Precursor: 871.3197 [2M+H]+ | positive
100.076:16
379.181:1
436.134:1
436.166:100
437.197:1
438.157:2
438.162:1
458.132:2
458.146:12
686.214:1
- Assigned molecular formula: C19H25N5O5S
- Identify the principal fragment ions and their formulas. 100.076 C5H10NO+
- Which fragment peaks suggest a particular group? 100.076 = methylene-morpholinium
- Candidate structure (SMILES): CNS(=O)(=O)c1cc(C(=O)Nc2ccc(NC(=O)CN3CCOCC3)cc2)n(C)c1
- What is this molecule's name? 1-methyl-4-(methylsulfamoyl)-N-{4-[2-(morpholin-4-yl)acetamido]phenyl}-1H-pyrrole-2-carboxamide
- Instrument: Bruker timsTOF Pro 2
- Which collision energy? 20/40/60 eV combined
